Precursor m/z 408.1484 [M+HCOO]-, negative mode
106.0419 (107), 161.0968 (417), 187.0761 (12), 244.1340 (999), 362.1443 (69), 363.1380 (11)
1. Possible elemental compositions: C19H25NO4S (-0.6 ppm), C17H19F2N5O2 (-1.3 ppm), C12H19F6N5O (+2.3 ppm); 70 CHNOPSFCl formulas within 10 ppm
2. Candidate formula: C19H25NO4S
3. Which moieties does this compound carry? amide; sulfone; benzene ring
4. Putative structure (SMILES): C=CCN(C(=O)C1CC(C)(C)Oc2ccccc21)C1CCS(=O)(=O)C1
5. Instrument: Bruker timsTOF Pro 2
6. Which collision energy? stepped 20/40/60 eV
7. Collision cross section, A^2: 206.1
